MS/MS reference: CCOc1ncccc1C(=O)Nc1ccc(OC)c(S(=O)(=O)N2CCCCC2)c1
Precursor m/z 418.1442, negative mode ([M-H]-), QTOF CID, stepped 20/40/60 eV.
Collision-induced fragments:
107.0375 135
134.0245 228
228.0538 140
254.0731 117
256.0850 281
281.0601 135
403.1218 201
418.1446 999
Collision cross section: 203.4
